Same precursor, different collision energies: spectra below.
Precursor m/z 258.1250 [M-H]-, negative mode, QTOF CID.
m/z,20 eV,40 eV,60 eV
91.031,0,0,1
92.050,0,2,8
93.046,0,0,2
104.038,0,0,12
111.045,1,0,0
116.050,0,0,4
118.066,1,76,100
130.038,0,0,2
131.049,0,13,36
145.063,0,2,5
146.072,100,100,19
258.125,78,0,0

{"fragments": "146.072 C8H8N3-", "formula": "C14H17N3O2", "smiles": "Cc1n[nH]c2cc(NC(=O)C3(O)CCCC3)ccc12"}
